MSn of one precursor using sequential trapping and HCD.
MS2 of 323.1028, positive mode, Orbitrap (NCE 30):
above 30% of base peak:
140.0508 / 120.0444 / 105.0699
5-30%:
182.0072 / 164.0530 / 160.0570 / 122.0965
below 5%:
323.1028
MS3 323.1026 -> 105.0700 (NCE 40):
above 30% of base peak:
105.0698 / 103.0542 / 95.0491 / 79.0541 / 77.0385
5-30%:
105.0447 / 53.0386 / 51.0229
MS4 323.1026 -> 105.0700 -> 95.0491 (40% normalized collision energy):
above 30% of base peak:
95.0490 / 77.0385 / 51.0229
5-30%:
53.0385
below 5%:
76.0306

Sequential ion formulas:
C16H17F2N2OS+ -(C8H8F2N2OS)-> C8H9+
{"adduct": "[M+H]+", "formula": "C16H16F2N2OS", "class": "Benzenoids > Benzene and substituted derivatives > N-phenylthioureas", "smiles": "FC(F)Oc1ccccc1NC(=S)NCCc1ccccc1"}
